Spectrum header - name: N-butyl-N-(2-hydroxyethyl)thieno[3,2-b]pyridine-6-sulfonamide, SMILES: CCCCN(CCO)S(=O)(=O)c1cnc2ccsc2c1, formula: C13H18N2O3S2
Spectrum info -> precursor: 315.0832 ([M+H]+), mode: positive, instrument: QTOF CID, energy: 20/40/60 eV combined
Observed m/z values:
[92.050, 59] / [116.108, 825] / [123.014, 61] / [124.022, 155] / [134.007, 188] / [135.015, 789] / [136.022, 655] / [137.019, 112] / [151.010, 87] / [152.017, 149] / [199.984, 111] / [315.084, 999]
